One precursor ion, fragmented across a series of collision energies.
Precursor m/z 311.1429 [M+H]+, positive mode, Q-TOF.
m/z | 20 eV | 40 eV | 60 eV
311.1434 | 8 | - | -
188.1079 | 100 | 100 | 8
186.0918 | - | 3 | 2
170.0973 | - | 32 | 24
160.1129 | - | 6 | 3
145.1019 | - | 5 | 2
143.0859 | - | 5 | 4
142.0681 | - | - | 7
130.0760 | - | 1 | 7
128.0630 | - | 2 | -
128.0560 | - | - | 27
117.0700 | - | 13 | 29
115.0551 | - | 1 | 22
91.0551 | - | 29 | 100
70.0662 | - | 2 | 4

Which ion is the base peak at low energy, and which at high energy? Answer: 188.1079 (C12H14NO+) and 91.0551 (C7H7+), respectively.
Fragment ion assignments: 188.1079 C12H14NO+; 170.0973 C12H12N+; 117.0700 C9H9+; 115.0551 C9H7+; 91.0551 C7H7+
Molecular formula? C15H22N2O3S
Translate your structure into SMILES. CS(=O)(=O)CCNC(=O)N1CCCC1Cc1ccccc1
Compound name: 2-benzyl-N-(2-methanesulfonylethyl)pyrrolidine-1-carboxamide
